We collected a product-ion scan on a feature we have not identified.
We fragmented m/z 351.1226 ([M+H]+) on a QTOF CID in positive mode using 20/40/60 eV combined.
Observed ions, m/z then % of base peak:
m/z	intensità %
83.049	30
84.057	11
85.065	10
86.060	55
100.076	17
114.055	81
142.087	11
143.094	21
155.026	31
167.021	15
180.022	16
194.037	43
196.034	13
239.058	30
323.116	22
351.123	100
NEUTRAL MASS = 350.1146
PRECURSOR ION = C16H20ClN4O3+
FRAGMENTS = 142.087 C7H12NO2+, 114.055 C5H8NO2+, 100.076 C5H10NO+, 86.060 C4H8NO+, 85.065 C5H9O+, 84.057 C3H6N3+, 83.049 C5H7O+
FORMULA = C16H19ClN4O3
RDBE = 9
GROUPS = amide; methoxy; benzene ring; aryl chloride
SMILES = COc1cc(-c2cn(CC(=O)NC3CCOCC3)nn2)ccc1Cl
